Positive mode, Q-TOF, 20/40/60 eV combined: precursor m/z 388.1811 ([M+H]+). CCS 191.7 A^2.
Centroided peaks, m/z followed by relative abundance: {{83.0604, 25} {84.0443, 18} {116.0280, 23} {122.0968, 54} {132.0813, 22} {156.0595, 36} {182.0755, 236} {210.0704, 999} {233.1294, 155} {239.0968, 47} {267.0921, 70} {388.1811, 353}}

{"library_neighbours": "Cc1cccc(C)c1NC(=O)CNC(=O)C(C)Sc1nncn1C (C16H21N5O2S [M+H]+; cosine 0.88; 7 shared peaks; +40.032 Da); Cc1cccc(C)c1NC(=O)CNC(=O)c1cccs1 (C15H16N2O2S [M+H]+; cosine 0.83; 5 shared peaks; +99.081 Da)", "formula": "C19H25N5O2S", "precursor_ion": "C19H26N5O2S+", "rdbe": "10", "smiles": "Cc1nnc(SC(C)C(=O)NCC(=O)Nc2c(C)cccc2C)n1CC=C"}
